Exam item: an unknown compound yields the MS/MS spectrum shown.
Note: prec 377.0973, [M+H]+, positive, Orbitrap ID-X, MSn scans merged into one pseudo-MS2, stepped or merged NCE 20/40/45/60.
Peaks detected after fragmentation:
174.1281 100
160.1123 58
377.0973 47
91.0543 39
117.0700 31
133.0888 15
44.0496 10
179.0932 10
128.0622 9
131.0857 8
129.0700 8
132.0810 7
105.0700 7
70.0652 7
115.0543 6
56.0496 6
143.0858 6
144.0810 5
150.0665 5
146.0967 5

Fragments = 174.1281 C12H16N+; 160.1123 C11H14N+; 133.0888 C9H11N+; 117.0700 C9H9+; 91.0543 C7H7+
Formula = C17H21BrN4O
Smiles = CN1CC(Nc2cnn(C)c(=O)c2Br)CC(c2ccccc2)C1
